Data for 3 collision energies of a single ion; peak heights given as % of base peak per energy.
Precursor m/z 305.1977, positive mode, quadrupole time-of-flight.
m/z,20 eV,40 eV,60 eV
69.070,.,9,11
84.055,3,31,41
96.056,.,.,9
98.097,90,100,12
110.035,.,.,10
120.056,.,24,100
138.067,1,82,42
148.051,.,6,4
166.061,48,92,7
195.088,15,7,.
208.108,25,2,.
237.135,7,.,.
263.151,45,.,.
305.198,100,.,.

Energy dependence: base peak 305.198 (C16H25N4O2+) at low CE -> 120.056 (C6H6N3+) at high CE.
Question: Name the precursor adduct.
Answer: [M+H]+
Question: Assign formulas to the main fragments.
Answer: 263.151 C13H19N4O2+; 208.108 C10H14N3O2+; 195.088 C8H11N4O2+; 166.061 C7H8N3O2+; 138.067 C6H8N3O+; 120.056 C6H6N3+; 110.035 C4H4N3O+; 98.097 C6H12N+
Question: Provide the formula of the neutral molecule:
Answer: C16H24N4O2
Question: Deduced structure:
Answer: C1C(=O)N(C2CCCC2)CC1C(=O)Nc1ccnn1C(C)C
